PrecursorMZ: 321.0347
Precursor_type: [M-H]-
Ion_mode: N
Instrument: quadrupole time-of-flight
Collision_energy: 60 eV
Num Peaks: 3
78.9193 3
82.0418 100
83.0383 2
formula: C13H15BrN4O
precursor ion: C13H14BrN4O-
fragments: 82.0418 C3H4N3-
smiles: Cc1ccc(Br)cc1C(=O)NCCn1cnnc1C
